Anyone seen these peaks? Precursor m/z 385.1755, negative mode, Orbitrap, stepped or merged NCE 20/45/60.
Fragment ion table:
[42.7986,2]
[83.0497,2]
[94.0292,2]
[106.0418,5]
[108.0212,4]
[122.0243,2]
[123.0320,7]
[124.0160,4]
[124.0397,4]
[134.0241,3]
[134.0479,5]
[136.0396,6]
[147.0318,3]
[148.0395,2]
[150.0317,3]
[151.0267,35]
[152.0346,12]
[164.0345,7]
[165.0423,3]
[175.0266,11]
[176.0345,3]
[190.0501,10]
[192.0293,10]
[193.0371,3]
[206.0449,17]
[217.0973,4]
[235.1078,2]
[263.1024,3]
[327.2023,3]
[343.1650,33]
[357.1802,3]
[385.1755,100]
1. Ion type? [M-H]-
2. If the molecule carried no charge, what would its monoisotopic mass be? 386.1842
3. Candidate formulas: C14H31FN4O3S2 (+1.6 ppm), C19H25F3N2O3 (+2.7 ppm), C21H26N2O5 (-3.6 ppm); 44 CHNOPSFCl formulas within 5 ppm
4. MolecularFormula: C21H26N2O5
5. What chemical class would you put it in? Benzoxazinones
6. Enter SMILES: COc1ccc(CC(C)(C)NCC(O)c2cc(O)cc3c2OCC(=O)N3)cc1
7. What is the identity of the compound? Olodaterol
